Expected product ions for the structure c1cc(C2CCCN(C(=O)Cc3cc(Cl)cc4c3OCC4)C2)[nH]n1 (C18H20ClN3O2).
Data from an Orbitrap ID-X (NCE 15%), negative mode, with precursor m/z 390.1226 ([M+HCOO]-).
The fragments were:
# over 30%
344.1164 [C18H19ClN3O2-] 44.9977
# 5 to 30%
193.0054 [C10H6ClO2-]
# up to 5%
150.1035 [C8H12N3-]
